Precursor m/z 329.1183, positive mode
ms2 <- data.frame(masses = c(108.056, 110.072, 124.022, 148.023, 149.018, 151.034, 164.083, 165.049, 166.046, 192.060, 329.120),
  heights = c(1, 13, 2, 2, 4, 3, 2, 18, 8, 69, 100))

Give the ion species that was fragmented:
[M+H]+
Which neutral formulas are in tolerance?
C17H19F3OS (+0.5 ppm), C15H16N6OS (+1.2 ppm), C12H20N6OS2 (-9.1 ppm); 67 CHNOPSFCl formulas within 10 ppm
Based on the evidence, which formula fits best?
C15H16N6OS
Can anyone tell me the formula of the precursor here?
C15H17N6OS+
Formula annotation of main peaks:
192.060 C9H10N3S+, 149.018 C7H5N2S+, 110.072 C5H8N3+
Predicted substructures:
lactam, thiophene, pyrazole, pyrimidine
Which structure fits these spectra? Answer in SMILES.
N(c1ncnc2c(C)csc12)C1CCN(c2cnn(C)c2)C1=O
Instrument:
Bruker timsTOF Pro 2
Which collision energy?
stepped 20/40/60 eV
Collision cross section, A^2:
181.3
